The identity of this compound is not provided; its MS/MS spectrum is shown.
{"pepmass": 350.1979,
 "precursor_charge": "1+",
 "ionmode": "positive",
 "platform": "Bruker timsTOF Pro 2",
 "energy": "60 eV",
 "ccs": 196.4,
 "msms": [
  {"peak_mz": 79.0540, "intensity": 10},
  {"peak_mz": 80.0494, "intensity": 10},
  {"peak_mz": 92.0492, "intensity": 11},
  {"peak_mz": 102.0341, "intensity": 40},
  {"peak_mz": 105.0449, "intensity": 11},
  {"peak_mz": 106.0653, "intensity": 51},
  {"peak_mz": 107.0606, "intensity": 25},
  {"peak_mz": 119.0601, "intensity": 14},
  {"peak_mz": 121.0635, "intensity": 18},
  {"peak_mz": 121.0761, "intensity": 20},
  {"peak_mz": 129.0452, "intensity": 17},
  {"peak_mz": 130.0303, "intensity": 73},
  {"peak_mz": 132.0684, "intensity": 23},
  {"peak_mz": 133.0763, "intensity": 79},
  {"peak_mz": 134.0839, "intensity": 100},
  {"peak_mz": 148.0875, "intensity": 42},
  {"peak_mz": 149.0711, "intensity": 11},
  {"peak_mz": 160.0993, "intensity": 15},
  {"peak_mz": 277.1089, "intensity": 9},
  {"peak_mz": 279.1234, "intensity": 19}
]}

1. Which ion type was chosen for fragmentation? [M+H]+
2. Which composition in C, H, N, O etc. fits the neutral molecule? C20H23N5O
3. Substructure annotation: amide; tertiary amine; aniline nitrogen; nitrile; benzene ring; pyridine; piperazine
4. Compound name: 4-cyano-N-{[6-(4-ethylpiperazin-1-yl)pyridin-3-yl]methyl}benzamide
5. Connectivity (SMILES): c1cc(N2CCN(CC)CC2)ncc1CNC(=O)c1ccc(C#N)cc1
